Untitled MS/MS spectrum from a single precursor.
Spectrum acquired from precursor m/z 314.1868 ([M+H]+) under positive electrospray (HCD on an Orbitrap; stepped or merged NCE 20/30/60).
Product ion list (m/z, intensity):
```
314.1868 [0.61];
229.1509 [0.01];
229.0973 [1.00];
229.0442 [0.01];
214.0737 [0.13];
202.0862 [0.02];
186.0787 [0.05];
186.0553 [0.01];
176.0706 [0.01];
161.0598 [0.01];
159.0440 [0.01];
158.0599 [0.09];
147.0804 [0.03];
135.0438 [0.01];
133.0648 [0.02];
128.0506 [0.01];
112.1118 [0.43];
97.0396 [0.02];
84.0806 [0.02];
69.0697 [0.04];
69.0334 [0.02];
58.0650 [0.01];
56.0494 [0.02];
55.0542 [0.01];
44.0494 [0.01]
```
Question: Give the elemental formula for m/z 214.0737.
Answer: C12H10N2O2+
Question: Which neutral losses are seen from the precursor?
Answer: C5H11N (piperidine) to 229.0973
Question: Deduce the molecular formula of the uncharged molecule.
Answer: C18H23N3O2
Question: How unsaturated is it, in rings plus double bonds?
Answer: 9
Question: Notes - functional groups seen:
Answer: methoxy; tertiary amine; benzene ring; piperidine; pyrimidine
Question: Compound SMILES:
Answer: COc1ccc(-c2cc(=O)n(CCN3CCCCC3)cn2)cc1
